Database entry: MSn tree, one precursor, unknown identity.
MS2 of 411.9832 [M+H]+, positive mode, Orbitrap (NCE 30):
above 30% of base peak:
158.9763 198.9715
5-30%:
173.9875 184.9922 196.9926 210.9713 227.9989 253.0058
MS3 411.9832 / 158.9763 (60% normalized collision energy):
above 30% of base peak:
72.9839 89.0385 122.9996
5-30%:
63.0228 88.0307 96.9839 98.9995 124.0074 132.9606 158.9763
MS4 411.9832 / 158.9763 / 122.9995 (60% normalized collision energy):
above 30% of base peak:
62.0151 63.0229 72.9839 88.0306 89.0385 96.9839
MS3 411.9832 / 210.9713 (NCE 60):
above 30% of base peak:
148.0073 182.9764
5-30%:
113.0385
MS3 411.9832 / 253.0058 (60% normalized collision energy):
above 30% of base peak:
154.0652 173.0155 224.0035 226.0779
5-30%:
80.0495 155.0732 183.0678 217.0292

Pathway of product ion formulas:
C19H14Cl4NO+, minus C9H9Cl2N gives C10H5Cl2O+
C19H14Cl4NO+, minus C7H5Cl2 gives C12H9Cl2NO+
Proposed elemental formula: C19H13Cl4NO
Structure, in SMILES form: O=C1C(=Cc2ccc(Cl)c(Cl)c2)CNCC1=Cc1ccc(Cl)c(Cl)c1
